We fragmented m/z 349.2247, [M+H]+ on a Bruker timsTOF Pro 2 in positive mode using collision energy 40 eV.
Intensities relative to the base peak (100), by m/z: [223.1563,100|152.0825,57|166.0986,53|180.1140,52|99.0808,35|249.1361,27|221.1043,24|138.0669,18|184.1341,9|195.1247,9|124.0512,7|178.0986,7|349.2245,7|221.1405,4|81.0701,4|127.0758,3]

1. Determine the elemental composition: C18H28N4O3
2. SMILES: CCOc1ccnc(N2CCCN(C(=O)C3CCCOC3C)CC2)n1
